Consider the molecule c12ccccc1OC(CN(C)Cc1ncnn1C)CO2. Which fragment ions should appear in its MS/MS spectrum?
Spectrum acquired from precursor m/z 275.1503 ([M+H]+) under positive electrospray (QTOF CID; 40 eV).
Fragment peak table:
{"mzs": [192.103, 84.081, 121.029, 149.060, 119.050, 91.055, 109.029, 107.050], "intensities": [100, 60, 58, 53, 53, 37, 33, 9]}
